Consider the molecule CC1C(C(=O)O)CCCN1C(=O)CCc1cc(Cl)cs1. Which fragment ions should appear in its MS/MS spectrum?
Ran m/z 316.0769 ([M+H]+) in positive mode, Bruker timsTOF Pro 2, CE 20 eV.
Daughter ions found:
peakList <- data.frame(mz = c(98.097, 126.092, 130.973, 144.103, 298.067, 316.078),
  height = c(2.1, 28.3, 7.9, 100.0, 11.8, 70.2),
  annotation = c("C6H12N+", "C7H12NO+", "C5H4ClS+", "C7H14NO2+", "C14H17ClNO2S+", "C14H19ClNO3S+"))
